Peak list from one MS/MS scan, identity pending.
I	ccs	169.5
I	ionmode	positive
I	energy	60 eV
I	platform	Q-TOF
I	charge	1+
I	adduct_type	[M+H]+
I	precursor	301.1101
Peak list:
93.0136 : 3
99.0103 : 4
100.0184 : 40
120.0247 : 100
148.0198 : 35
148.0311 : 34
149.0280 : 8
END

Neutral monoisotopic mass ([M+H]+): 301.1101 - 1.0073 = 300.1028 Da
Elemental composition C15H13FN4O2 (+1.9 ppm, RDBE 11), picked from 41 formulas within 10 ppm.
Main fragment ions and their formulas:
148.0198 C8H3FNO+, loss of C7H11N3O
120.0247 C7H3FN+, loss of C8H11N3O2
100.0184 C7H2N+, loss of C8H12FN3O2
93.0136 C6H2F+, loss of C9H12N4O2
Matched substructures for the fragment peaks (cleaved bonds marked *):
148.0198 *C(=O)c1ccc(F)c(C#N)c1
120.0247 *c1ccc(F)c(C#N)c1
100.0184 *c1ccc(*)c(C#N)c1
93.0136 *c1ccc(F)c(*)c1
Which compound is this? 2-fluoro-5-[2-(5-methyl-1,2,4-oxadiazol-3-yl)pyrrolidine-1-carbonyl]benzonitrile, C15H13FN4O2, SMILES Cc1nc(C2CCCN2C(=O)c2ccc(F)c(C#N)c2)no1.
